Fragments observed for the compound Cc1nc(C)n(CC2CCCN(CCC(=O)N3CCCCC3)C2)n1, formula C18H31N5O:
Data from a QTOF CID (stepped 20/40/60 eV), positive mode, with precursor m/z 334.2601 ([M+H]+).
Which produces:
strong (>30%): 110.097 207.161 334.260
medium (5-30%): 164.119
weak (<5%): 82.065 95.073 136.088 140.107
